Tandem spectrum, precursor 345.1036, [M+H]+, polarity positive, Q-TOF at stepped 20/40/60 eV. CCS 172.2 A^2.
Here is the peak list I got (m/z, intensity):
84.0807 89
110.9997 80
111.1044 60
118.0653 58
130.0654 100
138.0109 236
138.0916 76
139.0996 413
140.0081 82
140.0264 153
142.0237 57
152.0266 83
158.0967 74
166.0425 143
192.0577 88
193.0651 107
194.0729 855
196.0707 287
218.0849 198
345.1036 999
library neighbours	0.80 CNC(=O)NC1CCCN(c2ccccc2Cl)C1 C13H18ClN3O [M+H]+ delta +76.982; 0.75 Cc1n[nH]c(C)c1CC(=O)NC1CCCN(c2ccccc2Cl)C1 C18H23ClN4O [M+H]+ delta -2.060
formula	C15H21ClN2O3S
fragments	218.0849 C9H16NO3S+, 194.0729 C11H13ClN+, 166.0425 C9H9ClN+, 140.0264 C7H7ClN+, 139.0996 C8H13NO+, 138.0109 C7H5ClN+, 130.0654 C9H8N+, 84.0807 C5H10N+
smiles	CC(C(=O)NC1CCCN(c2ccccc2Cl)C1)S(C)(=O)=O
